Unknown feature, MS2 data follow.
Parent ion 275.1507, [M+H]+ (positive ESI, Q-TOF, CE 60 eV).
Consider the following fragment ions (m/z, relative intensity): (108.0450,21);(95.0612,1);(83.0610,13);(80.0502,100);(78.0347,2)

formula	C14H18N4O2
smiles	Cc1cnn(C2C(O)CC2NC(=O)Cc2ccc[nH]2)c1
